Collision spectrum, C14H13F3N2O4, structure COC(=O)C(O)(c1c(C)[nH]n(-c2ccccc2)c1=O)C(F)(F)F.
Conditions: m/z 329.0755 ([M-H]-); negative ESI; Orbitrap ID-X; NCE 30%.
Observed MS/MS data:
strong (>30%): 68.9951 269.0528 297.0476
medium (5-30%): 173.0706 219.0565 259.0708
